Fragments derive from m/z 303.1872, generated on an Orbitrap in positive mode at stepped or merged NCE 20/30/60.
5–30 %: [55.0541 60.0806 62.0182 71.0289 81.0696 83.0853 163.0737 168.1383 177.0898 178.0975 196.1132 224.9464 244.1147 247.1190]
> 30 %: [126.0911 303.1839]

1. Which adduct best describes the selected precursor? [M+H]+
2. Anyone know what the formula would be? C15H24F2N2O2
3. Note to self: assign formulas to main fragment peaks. 244.1147 C12H16F2NO2+, 177.0898 C11H13O2+, 126.0911 C7H12NO+, 83.0853 C6H11+, 81.0696 C6H9+
4. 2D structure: C1CCC(NC(=O)C2C(C)C2(F)F)CC1C(=O)NC(C)C
